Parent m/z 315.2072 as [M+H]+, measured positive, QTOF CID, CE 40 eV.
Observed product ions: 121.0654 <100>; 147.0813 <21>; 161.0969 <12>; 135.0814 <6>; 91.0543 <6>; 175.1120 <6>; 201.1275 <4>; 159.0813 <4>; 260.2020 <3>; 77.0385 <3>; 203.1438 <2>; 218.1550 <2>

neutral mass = 314.1994
precursor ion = C19H27N2O2+
diagnostic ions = 121.0654 = methoxybenzyl, 91.0543 = benzyl/tropylium, 77.0385 = phenyl
formula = C19H26N2O2
rdbe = 8
groups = amide; methoxy; nitrile; benzene ring; piperidine
smiles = COc1ccc(CCC2CCN(C(=O)C(C)(C)C#N)CC2)cc1
